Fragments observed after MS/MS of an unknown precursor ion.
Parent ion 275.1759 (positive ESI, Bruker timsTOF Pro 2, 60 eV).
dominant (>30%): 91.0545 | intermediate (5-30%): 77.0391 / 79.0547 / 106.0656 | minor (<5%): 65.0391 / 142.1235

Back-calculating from [M+H]+, 275.1759 - 1.0073 yields a neutral mass of 274.1686 Da.
Mass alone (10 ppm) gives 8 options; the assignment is C16H22N2O2, error +1.8 ppm, RDBE 7.
Sub-formulas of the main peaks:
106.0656 C7H8N+, loss of C9H15NO2
91.0545 C7H7+, loss of C9H16N2O2; benzyl/tropylium
79.0547 C6H7+, loss of C10H16N2O2
77.0391 C6H5+, loss of C10H18N2O2; phenyl
65.0391 C5H5+, loss of C11H18N2O2
Portions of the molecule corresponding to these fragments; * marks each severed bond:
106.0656 *C(N)c1ccccc1
91.0545 *C(*)c1ccccc1
79.0547 *c1ccccc1
77.0391 *c1ccccc1
Match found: C16H22N2O2 / NC(C(=O)N1CCC2OCCCC2C1)c1ccccc1
